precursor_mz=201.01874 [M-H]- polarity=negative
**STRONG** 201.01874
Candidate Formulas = C9H8F2OS (-1.9 ppm), C5H7N4O3P (+2.2 ppm), C11H6O4 (-2.9 ppm), C12H7FS (+3.8 ppm); 6 CHNOPSFCl formulas within 5 ppm
Formula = C11H6O4
Instrument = Orbitrap ID-X
Collision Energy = 20% (normalized)
